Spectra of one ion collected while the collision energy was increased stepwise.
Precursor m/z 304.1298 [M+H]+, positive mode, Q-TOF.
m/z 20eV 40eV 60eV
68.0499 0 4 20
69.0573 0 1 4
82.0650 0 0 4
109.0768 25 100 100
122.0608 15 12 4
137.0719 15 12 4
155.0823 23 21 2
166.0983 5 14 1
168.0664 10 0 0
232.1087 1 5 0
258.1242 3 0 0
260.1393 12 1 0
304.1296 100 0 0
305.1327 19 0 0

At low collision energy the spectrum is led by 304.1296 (C15H18N3O4+); at high energy, 109.0768 (C6H9N2+) takes over.
{"fragments": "260.1393 C14H18N3O2+, 168.0664 C8H10NO3+, 166.0983 C8H12N3O+, 137.0719 C7H9N2O+, 122.0608 C7H8NO+, 109.0768 C6H9N2+, 68.0499 C4H6N+", "formula": "C15H17N3O4", "smiles": "Cc1nn(C)cc1CC(=O)N1CCc2occc2C1C(=O)O"}
